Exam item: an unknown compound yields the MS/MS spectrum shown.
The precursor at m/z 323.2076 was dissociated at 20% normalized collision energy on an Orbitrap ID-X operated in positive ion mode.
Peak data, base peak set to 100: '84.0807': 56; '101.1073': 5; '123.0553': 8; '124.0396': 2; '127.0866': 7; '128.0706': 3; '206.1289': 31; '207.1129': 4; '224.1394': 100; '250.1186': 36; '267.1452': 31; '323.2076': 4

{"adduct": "[M+H]+", "formula": "C16H26N4O3", "smiles": "c1(C)cc(CC(=O)NC2CCN(C(=O)NC(C)(C)C)CC2)no1"}
